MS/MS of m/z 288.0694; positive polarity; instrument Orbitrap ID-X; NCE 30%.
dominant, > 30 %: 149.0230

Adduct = [M+H-H2O]+
Candidate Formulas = C14H13FN3O2P (-0.8 ppm), C15H15NO4S (+1.7 ppm), C16H11N5S (-2.7 ppm); 24 CHNOPSFCl formulas within 5 ppm
Formula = C15H15NO4S
Rdbe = 9
Smiles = CC(O)(CNC(=O)c1ccc2c(c1)OCO2)c1cccs1
